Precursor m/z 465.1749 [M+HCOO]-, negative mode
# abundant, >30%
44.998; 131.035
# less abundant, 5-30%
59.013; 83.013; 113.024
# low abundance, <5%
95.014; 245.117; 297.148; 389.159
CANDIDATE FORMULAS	C18H27ClF6N2 (0.0 ppm), C21H35Cl2O2P (+3.6 ppm), C22H28O8 (-4.1 ppm); 81 CHNOPSFCl formulas within 5 ppm
FORMULA	C22H28O8
FRAGMENTS	131.035 C5H7O4-, 113.024 C5H5O3-, 44.998 CHO2-
DIAGNOSTIC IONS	59.013 = acetate or sugar cross-ring ion
CLASS	Lipids and lipid-like molecules > Prenol lipids
NP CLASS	Terpenoids; Sesquiterpenoids
SMILES	C=C1C(=O)OC2C=C(C)C(OC(C)=O)CC=C(C)CC(OC(=O)C(=CCO)CO)C12
MAIN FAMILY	Asteraceae
INSTRUMENT	Orbitrap ID-X
COLLISION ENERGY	20% (normalized)
